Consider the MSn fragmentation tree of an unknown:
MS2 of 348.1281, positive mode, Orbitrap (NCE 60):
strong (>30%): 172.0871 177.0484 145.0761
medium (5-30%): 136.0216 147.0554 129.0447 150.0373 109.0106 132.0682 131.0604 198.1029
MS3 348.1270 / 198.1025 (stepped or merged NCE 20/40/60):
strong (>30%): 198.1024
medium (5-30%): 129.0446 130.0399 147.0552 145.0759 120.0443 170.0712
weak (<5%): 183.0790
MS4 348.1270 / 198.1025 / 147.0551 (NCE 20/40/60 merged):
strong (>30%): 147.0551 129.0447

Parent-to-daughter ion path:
C19H18N5S+, minus C7H6N2S gives C12H12N3+
- Precursor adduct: [M+H]+
- Top-ranked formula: C19H17N5S
- Connectivity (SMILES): c1ccc2nc(N3CCN(c4nsc5ccccc45)CC3)cnc2c1
